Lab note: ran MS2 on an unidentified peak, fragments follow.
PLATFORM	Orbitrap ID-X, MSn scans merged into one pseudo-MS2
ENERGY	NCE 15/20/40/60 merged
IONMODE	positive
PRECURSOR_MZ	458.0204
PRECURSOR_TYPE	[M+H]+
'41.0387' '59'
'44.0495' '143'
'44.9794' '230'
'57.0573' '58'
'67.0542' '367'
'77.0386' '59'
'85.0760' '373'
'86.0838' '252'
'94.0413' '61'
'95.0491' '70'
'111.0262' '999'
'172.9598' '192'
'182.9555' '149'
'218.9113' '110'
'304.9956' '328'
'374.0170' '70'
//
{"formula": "C17H20BrN3O3S2", "smiles": "CC(NC(=O)N1CCN(S(=O)(=O)c2cccc(Br)c2)CC1)c1cccs1"}
